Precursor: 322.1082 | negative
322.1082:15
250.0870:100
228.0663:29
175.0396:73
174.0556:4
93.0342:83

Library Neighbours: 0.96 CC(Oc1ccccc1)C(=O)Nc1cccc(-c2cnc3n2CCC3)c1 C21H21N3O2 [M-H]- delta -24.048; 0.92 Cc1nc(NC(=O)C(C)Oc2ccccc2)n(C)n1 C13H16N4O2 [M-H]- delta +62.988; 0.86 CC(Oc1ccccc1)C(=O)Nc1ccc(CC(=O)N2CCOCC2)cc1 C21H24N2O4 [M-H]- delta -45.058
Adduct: [M-H]-
Neutral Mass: 323.1158
Candidate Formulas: C19H17NO4 (-0.9 ppm), C14H20F3NO2S (-3.7 ppm), C9H19Cl2N9 (+4.4 ppm); 27 CHNOPSFCl formulas within 5 ppm
Formula: C19H17NO4
Precursor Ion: C19H16NO4-
Smiles: Cc1cc(=O)oc2cc(NC(=O)C(C)Oc3ccccc3)ccc12
Name: N-(4-methyl-2-oxo-2H-chromen-7-yl)-2-phenoxypropanamide
Instrument: Orbitrap ID-X
Collision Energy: 30% (normalized)
